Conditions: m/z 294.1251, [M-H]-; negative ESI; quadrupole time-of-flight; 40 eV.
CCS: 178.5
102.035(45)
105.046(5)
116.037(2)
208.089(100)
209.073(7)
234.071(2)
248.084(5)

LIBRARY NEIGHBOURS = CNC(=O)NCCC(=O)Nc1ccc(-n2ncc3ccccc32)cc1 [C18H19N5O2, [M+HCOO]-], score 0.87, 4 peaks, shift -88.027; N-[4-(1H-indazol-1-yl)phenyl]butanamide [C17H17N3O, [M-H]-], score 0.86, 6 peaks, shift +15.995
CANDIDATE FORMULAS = C17H17N3O2 (+1.0 ppm), C14H18FN3O3 (-2.9 ppm), C11H19F2N3O4 (-6.7 ppm), C10H22N3O5P (+9.0 ppm); 23 CHNOPSFCl formulas within 10 ppm
FORMULA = C17H17N3O2
FRAGMENTS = 248.084 C15H10N3O-; 208.089 C13H10N3-; 102.035 C7H4N-
NEUTRAL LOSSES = C2H6O (ethanol) to 248.084
RDBE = 11
SMILES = CCOCC(=O)Nc1ccc(-n2ncc3ccccc32)cc1
